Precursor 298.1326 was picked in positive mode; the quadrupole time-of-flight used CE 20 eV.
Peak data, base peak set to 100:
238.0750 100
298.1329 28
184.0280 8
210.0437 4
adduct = [M+H]+
formula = C14H20ClN3O2
smiles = CCCOC1CCCN(c2ncc(C(N)=O)cc2Cl)C1
